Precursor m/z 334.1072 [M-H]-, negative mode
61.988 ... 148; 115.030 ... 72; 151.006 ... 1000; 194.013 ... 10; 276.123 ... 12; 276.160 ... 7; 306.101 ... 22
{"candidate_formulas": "C15H18ClN5O2 (-1.3 ppm), C18H19F2NOS (-3.2 ppm), C11H19FN5O4P (-4.2 ppm), C8H14F5N7O2 (+4.7 ppm); 37 CHNOPSFCl formulas within 5 ppm", "formula": "C15H18ClN5O2", "smiles": "CC1(C)CC(NC(=O)c2ccc(-n3cnnn3)cc2Cl)CCO1", "name": "2-chloro-N-(2,2-dimethyloxan-4-yl)-4-(1H-1,2,3,4-tetrazol-1-yl)benzamide", "instrument": "Orbitrap ID-X", "collision_energy": "NCE 30"}
